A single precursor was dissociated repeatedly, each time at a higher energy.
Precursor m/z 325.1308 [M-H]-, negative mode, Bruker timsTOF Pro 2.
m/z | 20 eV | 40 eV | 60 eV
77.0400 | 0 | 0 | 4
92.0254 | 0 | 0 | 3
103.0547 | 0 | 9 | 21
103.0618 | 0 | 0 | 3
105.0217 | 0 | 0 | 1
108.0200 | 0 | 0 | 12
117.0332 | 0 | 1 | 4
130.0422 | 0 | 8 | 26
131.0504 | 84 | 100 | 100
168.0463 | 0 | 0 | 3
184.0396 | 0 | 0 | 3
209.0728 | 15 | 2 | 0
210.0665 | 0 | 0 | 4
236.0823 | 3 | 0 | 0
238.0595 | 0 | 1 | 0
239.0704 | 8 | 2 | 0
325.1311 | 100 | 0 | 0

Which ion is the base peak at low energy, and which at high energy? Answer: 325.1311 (C17H17N4O3-) and 131.0504 (C9H7O-), respectively.
- What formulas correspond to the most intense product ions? 209.0728 C13H9N2O-, 131.0504 C9H7O-, 130.0422 C7H4N3-, 108.0200 C4H2N3O-, 103.0547 C8H7-
- Best-fit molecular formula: C17H18N4O3
- Identify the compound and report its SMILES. c1cccc2c1C=C(C(=O)Nc1cnn(CC(=O)N(C)C)c1)CO2
